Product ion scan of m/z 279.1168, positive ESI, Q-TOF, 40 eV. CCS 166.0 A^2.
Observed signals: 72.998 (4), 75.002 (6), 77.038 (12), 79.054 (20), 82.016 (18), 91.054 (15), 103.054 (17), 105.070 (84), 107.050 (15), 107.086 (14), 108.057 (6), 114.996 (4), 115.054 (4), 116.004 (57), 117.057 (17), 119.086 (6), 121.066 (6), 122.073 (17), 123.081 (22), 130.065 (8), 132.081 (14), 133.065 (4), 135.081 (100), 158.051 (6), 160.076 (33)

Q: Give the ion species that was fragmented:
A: [M+H]+
Q: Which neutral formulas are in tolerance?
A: C11H19FN2O3S (-1.9 ppm), C8H17F3N2O5 (+2.0 ppm), C14H18N2O2S (+2.2 ppm), C11H16F6O (-3.6 ppm); 28 CHNOPSFCl formulas within 10 ppm
Q: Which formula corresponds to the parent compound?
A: C14H18N2O2S
Q: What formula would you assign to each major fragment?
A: 135.081 C9H11O+; 116.004 C3H4N2OS+; 105.070 C8H9+
Q: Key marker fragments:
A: 77.038 = phenyl
Q: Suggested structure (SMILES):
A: CCCSc1nnc(COc2cc(C)ccc2C)o1
